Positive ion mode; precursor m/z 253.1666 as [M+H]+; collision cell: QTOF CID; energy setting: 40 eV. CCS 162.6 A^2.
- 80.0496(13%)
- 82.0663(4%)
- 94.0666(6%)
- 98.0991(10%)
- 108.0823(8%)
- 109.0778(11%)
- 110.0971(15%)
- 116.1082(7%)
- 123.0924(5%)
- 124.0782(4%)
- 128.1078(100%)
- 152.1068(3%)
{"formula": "C12H20N4O2", "fragments": "128.1078 C7H14NO+; 116.1082 C6H14NO+; 110.0971 C7H12N+; 108.0823 C7H10N+; 80.0496 C5H6N+", "groups": "tertiary amine, morpholine", "name": "(2R,6S)-2,6-dimethyl-4-{[1-(oxetan-3-yl)-1H-1,2,3-triazol-4-yl]methyl}morpholine", "smiles": "CC1CN(Cc2cn(C3COC3)nn2)CC(C)O1"}
